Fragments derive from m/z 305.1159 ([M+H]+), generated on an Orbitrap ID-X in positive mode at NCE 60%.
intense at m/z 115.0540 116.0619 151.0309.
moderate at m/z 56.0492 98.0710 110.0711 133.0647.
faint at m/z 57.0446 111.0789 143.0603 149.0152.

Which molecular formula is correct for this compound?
C15H17ClN4O
Which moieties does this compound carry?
amide, benzene ring, aryl chloride
Candidate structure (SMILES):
c1(CNC(=O)C2(c3ccc(Cl)cc3)CC2)nnc(C)n1C
